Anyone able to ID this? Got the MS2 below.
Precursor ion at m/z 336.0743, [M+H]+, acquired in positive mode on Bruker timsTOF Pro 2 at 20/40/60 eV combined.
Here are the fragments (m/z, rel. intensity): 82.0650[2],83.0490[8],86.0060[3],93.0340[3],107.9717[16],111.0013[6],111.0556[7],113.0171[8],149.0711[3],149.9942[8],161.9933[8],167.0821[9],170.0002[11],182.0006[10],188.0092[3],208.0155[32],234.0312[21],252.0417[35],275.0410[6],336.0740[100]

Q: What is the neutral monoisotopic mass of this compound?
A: 335.0664
Q: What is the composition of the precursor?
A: C11H13F3N5O2S+
Q: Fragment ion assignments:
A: 252.0417 C8H9F3N3OS+; 234.0312 C8H7F3N3S+; 208.0155 C6H5F3N3S+
Q: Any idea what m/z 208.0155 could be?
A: C6H5F3N3S+
Q: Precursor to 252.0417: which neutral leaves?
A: C3H4N2O
Q: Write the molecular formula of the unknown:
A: C11H12F3N5O2S
Q: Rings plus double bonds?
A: 7
Q: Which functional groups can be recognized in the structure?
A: aniline nitrogen; trifluoromethyl
Q: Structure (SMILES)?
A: Cc1noc(C2CCC(CNc3nc(C(F)(F)F)ns3)O2)n1
